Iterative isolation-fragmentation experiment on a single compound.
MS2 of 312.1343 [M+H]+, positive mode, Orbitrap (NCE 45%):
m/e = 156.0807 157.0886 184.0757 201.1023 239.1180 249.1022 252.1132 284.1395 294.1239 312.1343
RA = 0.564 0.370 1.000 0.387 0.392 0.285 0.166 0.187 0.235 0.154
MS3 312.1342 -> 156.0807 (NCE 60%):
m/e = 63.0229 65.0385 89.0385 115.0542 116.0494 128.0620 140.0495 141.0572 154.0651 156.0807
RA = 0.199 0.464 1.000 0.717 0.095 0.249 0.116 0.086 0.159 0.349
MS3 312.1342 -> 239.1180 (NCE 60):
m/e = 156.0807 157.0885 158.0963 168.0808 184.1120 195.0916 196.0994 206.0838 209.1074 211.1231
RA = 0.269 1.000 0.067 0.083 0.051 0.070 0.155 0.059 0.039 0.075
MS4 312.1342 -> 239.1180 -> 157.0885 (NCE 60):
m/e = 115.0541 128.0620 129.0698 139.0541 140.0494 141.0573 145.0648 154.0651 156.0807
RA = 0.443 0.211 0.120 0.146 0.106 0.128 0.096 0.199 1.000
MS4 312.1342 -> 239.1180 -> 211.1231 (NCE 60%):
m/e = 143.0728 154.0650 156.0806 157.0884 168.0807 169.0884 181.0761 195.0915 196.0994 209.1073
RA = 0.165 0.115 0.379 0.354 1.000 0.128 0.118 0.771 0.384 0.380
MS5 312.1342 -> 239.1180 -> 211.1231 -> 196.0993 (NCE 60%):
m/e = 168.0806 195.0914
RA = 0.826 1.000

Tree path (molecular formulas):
C17H18N3O3+ -(C6H8N2O3)-> C11H10N+
C17H18N3O3+ -(C2H3NO2)-> C15H15N2O+ -(C4H4NO)-> C11H11N+
C17H18N3O3+ -(C2H3NO2)-> C15H15N2O+ -(CO)-> C14H15N2+ -(CH3)-> C13H12N2+
Which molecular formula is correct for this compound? C17H17N3O3
Propose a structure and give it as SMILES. c1c(C)nc2ccc(C)cc2c1C(=O)NC1CCC(=O)NC1=O
